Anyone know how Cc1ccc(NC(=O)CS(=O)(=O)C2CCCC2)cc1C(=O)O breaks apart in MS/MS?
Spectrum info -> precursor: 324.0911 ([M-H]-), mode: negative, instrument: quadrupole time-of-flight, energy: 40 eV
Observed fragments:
>30%	133.0324 [C5H9O2S-], 78.9868 [CH3O2S-], 173.0282 [C7H9O3S-]
5-30%	63.9633 [O2S-], 106.0664 [C7H8N-], 103.9582 [C2O3S-], 132.0450 [C8H6NO-], 147.0481 [C6H11O2S-], 169.0199
<5%	105.0583 [C7H7N-], 150.0559 [C8H8NO2-]
